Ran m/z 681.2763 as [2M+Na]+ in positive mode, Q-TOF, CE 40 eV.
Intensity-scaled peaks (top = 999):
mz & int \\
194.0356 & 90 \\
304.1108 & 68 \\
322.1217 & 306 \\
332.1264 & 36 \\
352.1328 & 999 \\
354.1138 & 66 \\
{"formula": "C19H20FNO3", "fragments": "322.1217 C18H18FNNaO2+; 304.1108 C18H16FNNaO+", "smiles": "CC(C)(C#N)c1ccccc1COc1c(CO)cc(F)cc1CO", "name": "2-(2-{[4-fluoro-2,6-bis(hydroxymethyl)phenoxy]methyl}phenyl)-2-methylpropanenitrile"}
